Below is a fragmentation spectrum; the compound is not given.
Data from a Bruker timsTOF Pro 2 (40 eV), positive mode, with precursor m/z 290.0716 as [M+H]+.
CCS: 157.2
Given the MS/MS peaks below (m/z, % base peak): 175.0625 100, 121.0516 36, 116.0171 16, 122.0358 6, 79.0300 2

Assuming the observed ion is [M+H]+, M is 290.0716 - 1.0073 = 289.0643 Da.
Mass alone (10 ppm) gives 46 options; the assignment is C12H11N5O2S, error +3.4 ppm, RDBE 10.
With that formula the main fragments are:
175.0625 C8H7N4O+, loss of C4H5NOS
121.0516 C5H5N4+, loss of C7H7NO2S
116.0171 C4H6NOS+, loss of C8H6N4O
The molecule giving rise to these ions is Cc1csc(=O)n1CCc1nc(-c2cnccn2)no1 (C12H11N5O2S).
